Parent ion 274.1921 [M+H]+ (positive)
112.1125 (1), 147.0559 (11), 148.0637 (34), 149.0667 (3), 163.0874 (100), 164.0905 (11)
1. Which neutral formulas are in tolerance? C16H23N3O (+2.6 ppm), C14H28NO2P (-3.4 ppm), C9H20FN9 (+8.2 ppm); 7 CHNOPSFCl formulas within 10 ppm
2. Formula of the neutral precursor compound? C16H23N3O
3. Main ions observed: 163.0874 C9H11N2O+, 148.0637 C8H8N2O+, 147.0559 C8H7N2O+
4. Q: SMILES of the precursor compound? CC(C)c1ccc(NC(=O)N2CC(C3CCC3)C2)cn1
5. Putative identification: 3-cyclobutyl-N-[6-(propan-2-yl)pyridin-3-yl]azetidine-1-carboxamide
6. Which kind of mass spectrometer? Bruker timsTOF Pro 2
7. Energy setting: 40 eV
8. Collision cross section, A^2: 176.1
